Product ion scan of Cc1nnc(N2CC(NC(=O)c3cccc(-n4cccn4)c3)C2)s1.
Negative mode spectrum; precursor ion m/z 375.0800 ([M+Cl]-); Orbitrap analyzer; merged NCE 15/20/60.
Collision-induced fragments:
>30%: [339.1028 [C16H15N6OS-]; 375.0793]
5-30%: [57.9751; 67.0296 [C3H3N2-]; 99.0019 [C3H3N2S-]; 116.0497; 143.0607 [C9H7N2-]]
